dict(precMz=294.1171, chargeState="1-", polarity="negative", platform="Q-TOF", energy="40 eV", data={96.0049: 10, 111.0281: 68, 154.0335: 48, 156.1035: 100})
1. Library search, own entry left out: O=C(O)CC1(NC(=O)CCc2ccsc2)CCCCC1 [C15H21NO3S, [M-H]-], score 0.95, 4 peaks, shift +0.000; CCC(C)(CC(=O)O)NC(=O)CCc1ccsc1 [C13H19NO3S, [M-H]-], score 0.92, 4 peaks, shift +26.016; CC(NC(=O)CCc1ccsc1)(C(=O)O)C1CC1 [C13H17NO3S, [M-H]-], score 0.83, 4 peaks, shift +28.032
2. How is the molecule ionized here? [M-H]-
3. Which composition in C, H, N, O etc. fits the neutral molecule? C15H21NO3S
4. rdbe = 6
5. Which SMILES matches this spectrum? O=C(CCc1ccsc1)NC1CCCCCC1C(=O)O
